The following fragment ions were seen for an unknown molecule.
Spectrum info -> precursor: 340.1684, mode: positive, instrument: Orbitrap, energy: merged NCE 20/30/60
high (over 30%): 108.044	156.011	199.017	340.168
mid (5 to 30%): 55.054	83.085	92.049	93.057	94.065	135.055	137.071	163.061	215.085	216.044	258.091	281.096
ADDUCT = [M+H]+
FORMULA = C16H25N3O3S
SMILES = C1CCCC(NC(=O)Nc2ccc(S(=O)(=O)NC(C)C)cc2)C1
